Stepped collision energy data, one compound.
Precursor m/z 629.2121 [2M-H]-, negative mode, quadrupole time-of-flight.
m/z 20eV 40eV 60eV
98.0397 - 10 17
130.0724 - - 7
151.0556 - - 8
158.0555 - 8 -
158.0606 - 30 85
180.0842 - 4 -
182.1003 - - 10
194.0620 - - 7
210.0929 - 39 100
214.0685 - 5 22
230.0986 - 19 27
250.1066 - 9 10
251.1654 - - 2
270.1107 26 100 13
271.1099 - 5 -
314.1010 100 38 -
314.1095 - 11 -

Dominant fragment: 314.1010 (C15H15F3NO3-) at low energy, 210.0929 (C14H12NO-) at high energy.
1. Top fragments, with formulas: 314.1010 C15H15F3NO3-; 270.1107 C14H15F3NO-; 230.0986 C14H13FNO-; 210.0929 C14H12NO-; 158.0606 C10H8NO-
2. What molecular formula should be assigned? C15H16F3NO3
3. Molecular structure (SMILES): CCc1ccccc1C(=O)N1CCC(C(=O)O)(C(F)(F)F)C1
